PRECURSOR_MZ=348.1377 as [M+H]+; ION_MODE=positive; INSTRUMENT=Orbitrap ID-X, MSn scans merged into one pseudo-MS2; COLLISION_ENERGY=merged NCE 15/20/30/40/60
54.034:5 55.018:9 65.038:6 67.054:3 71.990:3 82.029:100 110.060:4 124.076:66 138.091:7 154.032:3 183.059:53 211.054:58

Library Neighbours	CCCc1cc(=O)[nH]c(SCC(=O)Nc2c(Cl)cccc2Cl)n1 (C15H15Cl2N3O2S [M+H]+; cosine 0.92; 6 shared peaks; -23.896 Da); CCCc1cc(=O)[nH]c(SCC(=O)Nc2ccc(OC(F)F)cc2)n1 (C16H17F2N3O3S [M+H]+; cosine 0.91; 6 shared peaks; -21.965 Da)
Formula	C17H21N3O3S
Smiles	CCCc1cc(=O)nc(SCC(=O)Nc2ccc(OCC)cc2)[nH]1
